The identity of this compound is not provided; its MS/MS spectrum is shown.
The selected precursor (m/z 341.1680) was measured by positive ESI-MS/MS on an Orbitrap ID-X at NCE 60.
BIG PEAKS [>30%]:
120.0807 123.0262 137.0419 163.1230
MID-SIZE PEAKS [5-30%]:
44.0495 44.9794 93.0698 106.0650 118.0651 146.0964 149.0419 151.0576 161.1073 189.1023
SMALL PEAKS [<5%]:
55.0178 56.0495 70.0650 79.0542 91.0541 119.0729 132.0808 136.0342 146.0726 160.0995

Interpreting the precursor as [M+H]+ gives M = 341.1680 - 1.0073, i.e. 340.1607 Da.
Taking C20H24N2OS from the 20 candidates at 5 ppm (-0.6 ppm error, RDBE 10).
Main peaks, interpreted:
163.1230 C10H15N2+, loss of C10H10OS
137.0419 C8H9S+, loss of C12H16N2O
123.0262 C7H7S+, loss of C13H18N2O
120.0807 C8H10N+, loss of C12H15NOS
44.9794 CHS+, loss of C19H24N2O
Verdict: Cc1ccc(SCCC(=O)N2CCN(c3ccccc3)CC2)cc1 (formula C20H24N2OS).
